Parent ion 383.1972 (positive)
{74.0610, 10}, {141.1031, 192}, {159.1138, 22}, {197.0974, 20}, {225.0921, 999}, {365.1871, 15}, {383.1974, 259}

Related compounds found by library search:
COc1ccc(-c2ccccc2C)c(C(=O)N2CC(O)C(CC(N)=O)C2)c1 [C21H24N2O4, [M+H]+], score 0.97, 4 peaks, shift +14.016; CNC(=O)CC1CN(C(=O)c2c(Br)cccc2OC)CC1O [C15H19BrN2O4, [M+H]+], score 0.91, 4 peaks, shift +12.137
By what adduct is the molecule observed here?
[M+H]+
Elemental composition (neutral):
C22H26N2O4
Compound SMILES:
C1(O)CN(C(=O)c2cc(OC)ccc2-c2ccccc2C)CC1CC(=O)NC
Name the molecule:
rac-2-[(3R,4S)-4-hydroxy-1-{4-methoxy-2'-methyl-[1,1'-biphenyl]-2-carbonyl}pyrrolidin-3-yl]-N-methylacetamide
Which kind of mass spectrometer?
Bruker timsTOF Pro 2
CE:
20 eV
CCS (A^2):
188.8
